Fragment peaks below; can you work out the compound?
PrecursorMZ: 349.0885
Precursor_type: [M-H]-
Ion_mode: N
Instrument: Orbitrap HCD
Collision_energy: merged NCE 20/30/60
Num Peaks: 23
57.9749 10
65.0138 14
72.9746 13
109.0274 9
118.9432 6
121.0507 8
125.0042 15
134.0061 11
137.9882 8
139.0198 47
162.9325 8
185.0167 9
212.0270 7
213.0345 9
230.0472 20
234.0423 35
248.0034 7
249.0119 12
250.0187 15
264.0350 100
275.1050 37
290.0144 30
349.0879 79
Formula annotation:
C16H19ClN4OS
Structure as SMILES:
C(=O)(CSc1cc(NCc2ccc(Cl)cc2)ncn1)NCCC
